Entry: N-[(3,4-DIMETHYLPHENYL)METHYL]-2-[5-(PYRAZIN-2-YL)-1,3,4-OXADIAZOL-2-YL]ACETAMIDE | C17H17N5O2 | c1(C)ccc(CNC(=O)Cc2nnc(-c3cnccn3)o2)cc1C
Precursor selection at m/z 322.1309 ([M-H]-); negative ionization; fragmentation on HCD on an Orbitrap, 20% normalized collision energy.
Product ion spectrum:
**high (>30%)** 322.129 [C17H16N5O2-]
**mid (5-30%)** 119.035 [C5H3N4-]; 122.035 [C5H4N3O-]; 134.035; 158.096 [C11H12N-]; 161.046 [C7H5N4O-]; 199.087; 201.102; 202.086
